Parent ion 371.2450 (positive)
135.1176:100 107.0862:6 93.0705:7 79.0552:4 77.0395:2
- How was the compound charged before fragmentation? [M+H]+
- Which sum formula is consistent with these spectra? C21H30N4O2
- Assign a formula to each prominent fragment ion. 135.1176 C10H15+; 107.0862 C8H11+; 93.0705 C7H9+
- Structure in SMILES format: O=C(NCCc1ncc[nH]1)C1CCCN1C(=O)C12CC3CC(CC(C3)C1)C2
- Proposed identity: 1-(adamantane-1-carbonyl)-N-[2-(1H-imidazol-2-yl)ethyl]pyrrolidine-2-carboxamide
- Which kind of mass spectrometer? Bruker timsTOF Pro 2
- Energy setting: 60 eV
- Collision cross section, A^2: 191.6
